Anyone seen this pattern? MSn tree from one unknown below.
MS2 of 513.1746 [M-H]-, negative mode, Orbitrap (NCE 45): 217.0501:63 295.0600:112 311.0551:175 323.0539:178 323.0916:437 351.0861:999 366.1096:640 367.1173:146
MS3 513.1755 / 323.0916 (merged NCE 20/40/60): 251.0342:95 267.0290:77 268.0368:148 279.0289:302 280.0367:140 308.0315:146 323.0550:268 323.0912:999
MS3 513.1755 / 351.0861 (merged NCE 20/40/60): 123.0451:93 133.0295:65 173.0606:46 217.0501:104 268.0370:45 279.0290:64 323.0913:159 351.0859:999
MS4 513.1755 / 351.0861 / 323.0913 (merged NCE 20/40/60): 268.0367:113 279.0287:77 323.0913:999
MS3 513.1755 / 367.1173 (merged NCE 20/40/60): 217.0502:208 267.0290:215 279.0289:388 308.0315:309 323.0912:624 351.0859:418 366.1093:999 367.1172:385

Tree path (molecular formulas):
C27H29O10-, minus C8H14O5 gives C19H15O5-
C27H29O10-, minus C7H14O4 gives C20H15O6-, minus CO gives C19H15O5-
C27H29O10-, minus C6H10O4 gives C21H19O6-
Q: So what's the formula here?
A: C27H30O10
Q: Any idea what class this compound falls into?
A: Phenylpropanoids and polyketides > Flavonoids > Flavonoid glycosides
Q: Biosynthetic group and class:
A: Shikimates and Phenylpropanoids / Flavonoids / Flavonols
Q: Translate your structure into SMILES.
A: COc1ccc(-c2oc3c(CC=C(C)C)c(O)cc(O)c3c(=O)c2OC2OC(C)C(O)C(O)C2O)cc1
Q: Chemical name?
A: Baohuoside I
